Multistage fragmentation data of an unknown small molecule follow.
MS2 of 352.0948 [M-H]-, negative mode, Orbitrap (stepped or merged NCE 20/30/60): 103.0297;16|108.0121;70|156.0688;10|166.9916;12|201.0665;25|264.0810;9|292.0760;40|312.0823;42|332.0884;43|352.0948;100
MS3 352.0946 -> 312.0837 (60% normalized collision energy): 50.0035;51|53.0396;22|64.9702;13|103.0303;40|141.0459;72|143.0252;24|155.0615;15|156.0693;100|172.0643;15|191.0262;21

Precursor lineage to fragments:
C13H17F3N3O3S- -(F2H2)-> C13H15FN3O3S-
Question: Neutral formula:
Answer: C13H18F3N3O3S
Question: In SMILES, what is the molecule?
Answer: CCC(CC(F)(F)F)C(=O)Nc1ccc(S(=O)(=O)N(C)C)cn1
